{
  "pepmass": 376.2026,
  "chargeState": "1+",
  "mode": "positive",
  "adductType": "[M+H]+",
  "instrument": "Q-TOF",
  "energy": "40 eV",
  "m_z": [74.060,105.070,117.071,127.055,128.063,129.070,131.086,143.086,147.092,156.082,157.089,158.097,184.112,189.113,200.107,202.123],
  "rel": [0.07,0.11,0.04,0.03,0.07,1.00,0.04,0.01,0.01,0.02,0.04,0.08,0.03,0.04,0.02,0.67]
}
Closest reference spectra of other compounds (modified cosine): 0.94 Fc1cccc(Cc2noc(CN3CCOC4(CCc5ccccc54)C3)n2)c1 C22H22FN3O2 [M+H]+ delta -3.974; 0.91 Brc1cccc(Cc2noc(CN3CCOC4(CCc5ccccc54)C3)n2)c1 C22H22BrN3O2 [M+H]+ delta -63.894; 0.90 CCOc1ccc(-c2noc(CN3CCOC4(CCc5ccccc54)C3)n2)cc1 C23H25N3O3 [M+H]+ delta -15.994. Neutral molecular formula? C23H25N3O2. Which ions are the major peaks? 202.123 C13H16NO+; 158.097 C11H12N+; 129.070 C10H9+; 128.063 C10H8+; 105.070 C8H9+. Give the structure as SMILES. Cc1ccccc1Cc1noc(CN2CCOC3(CCc4ccccc43)C2)n1.
